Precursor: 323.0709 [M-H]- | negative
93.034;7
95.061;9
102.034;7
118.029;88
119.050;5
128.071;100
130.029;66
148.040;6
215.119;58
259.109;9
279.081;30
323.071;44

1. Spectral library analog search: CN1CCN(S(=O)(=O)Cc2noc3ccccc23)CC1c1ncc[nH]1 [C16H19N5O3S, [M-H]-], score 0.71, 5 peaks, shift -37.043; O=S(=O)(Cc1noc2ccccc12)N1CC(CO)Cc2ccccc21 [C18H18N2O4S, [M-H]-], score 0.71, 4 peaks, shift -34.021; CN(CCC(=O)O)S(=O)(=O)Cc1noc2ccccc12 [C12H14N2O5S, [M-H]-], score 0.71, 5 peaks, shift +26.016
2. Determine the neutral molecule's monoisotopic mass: 324.0780
3. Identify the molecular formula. C14H16N2O5S
4. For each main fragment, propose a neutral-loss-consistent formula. 279.081 C13H15N2O3S-; 130.029 C8H4NO-; 128.071 C6H10NO2-; 118.029 C7H4NO-; 93.034 C6H5O-
5. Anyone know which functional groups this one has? carboxylic acid; sulfonamide; benzene ring; pyrrolidine
6. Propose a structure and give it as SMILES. CC1CN(S(=O)(=O)Cc2noc3ccccc23)CC1C(=O)O
7. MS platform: Bruker timsTOF Pro 2
8. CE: 20/40/60 eV combined
9. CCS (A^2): 169.3
